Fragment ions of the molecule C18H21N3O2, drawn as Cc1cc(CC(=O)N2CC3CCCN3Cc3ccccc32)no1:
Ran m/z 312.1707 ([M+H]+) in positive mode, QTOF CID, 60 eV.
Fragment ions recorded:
70.0650 (56%), 82.0649 (82%), 84.0806 (39%), 91.0544 (71%), 96.0445 (59%), 106.0652 (54%), 118.0651 (59%), 120.0809 (100%), 124.0394 (56%), 130.0650 (41%), 144.0808 (91%), 157.0872 (43%)
Collision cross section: 166.6
